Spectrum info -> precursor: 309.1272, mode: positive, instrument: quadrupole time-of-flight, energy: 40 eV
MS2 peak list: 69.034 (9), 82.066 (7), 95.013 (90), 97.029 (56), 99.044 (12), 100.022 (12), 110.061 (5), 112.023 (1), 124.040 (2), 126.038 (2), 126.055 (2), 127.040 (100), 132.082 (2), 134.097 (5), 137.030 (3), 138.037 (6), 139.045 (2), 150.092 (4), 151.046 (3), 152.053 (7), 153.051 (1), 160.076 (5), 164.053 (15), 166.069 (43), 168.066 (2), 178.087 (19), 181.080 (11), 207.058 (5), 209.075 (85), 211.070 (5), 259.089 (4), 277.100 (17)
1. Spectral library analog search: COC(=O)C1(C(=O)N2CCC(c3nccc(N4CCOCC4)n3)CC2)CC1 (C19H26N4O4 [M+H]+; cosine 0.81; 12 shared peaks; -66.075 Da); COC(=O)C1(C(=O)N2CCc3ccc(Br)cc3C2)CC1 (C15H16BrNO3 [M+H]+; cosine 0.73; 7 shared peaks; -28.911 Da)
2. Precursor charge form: [M+H]+
3. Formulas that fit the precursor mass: C15H20N2O3S (+1.5 ppm), C13H22FO5P (+3.4 ppm), C12H18F6O2 (-3.8 ppm), C9H21N6O2PS (+4.8 ppm); 42 CHNOPSFCl formulas within 10 ppm
4. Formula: C15H20N2O3S
5. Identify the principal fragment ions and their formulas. 277.100 C14H17N2O2S+, 209.075 C10H13N2OS+, 178.087 C10H12NO2+, 166.069 C9H12NS+, 164.053 C9H10NS+, 127.040 C6H7O3+, 97.029 C5H5O2+, 95.013 C5H3O2+
6. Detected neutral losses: CH4O (methanol) to 277.100
7. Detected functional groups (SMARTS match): ester, amide, methoxy, piperidine, thiazole
8. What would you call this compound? methyl 1-[4-(4-methyl-1,3-thiazol-2-yl)piperidine-1-carbonyl]cyclopropane-1-carboxylate
9. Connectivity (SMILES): COC(=O)C1(C(=O)N2CCC(c3nc(C)cs3)CC2)CC1
